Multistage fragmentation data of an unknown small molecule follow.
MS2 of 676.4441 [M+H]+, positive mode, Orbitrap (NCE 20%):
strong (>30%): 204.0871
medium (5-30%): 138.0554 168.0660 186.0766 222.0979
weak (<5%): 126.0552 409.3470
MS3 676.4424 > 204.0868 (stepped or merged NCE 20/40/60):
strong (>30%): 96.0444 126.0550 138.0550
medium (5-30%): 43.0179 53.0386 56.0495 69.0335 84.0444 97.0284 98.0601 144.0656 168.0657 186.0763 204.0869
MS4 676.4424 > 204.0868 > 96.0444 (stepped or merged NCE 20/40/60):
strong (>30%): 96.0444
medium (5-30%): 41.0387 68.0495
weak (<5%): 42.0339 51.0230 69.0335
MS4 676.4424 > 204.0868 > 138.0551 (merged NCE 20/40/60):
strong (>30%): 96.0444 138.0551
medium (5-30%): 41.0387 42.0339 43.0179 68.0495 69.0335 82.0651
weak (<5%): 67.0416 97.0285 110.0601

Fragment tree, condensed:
C38H62NO9+ -(C30H48O4)-> C8H14NO5+ -(C3H8O4)-> C5H6NO+
C38H62NO9+ -(C30H48O4)-> C8H14NO5+ -(CH6O3)-> C7H8NO2+
Determine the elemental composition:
C38H61NO9
Ontology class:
Prenol lipids / Terpene glycosides
NP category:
Terpenoids / Triterpenoids / Oleanane triterpenoids
Output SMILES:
CC(=O)NC1C(OC2CCC3(C)C(CCC4(C)C3CC=C3C5CC(C)(C)CCC5(C(=O)O)C(O)CC34C)C2(C)C)OC(CO)C(O)C1O
